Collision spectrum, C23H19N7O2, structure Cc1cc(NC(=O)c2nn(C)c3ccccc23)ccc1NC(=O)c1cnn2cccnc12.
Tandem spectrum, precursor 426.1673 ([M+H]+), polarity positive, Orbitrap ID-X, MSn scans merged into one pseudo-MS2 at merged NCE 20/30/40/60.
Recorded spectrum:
56.049/5
64.018/15
82.029/4
91.029/6
97.040/5
108.056/4
109.040/7
118.040/8 [C6H4N3+]
146.035/100 [C7H4N3O+]
159.055/10 [C9H7N2O+]
164.045/25
263.129/4 [C16H15N4+]
